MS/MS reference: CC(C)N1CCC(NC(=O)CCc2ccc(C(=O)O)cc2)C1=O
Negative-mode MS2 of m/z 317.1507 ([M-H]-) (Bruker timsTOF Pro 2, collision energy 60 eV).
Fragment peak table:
99.056   100%; 103.054   17%; 131.051   6%
